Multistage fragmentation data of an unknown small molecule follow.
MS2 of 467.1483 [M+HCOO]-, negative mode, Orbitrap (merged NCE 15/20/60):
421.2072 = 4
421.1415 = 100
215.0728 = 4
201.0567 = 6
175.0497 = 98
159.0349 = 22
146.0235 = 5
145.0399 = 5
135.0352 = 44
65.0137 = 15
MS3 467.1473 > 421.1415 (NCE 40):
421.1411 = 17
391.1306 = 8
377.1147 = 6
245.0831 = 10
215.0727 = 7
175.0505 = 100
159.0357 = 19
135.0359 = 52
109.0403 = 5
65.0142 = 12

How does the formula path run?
C22H20FN6O5- -(CH2O2)-> C21H18FN6O3-
formula	C21H19FN6O3
smiles	OCCNc1nc(NCc2ccc3c(c2)OCO3)nc2c1cnn2-c1ccc(F)cc1
